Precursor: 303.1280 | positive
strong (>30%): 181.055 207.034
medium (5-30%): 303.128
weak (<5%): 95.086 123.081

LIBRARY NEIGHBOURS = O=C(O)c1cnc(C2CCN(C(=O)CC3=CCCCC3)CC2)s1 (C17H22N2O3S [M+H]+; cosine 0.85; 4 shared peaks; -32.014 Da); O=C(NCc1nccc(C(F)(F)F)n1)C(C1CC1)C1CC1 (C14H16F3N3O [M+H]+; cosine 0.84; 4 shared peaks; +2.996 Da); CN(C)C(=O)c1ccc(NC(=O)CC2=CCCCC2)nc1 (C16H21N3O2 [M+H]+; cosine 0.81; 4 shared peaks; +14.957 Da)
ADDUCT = [M+H]+
FORMULA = C15H18N4OS
PRECURSOR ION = C15H19N4OS+
NAME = 2-(cyclohex-1-en-1-yl)-N-[4-(1-methyl-1H-pyrazol-4-yl)-1,3-thiazol-2-yl]acetamide
SMILES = Cn1cc(-c2csc(NC(=O)CC3=CCCCC3)n2)cn1
INSTRUMENT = Bruker timsTOF Pro 2
COLLISION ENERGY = 20 eV
CCS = 175.3
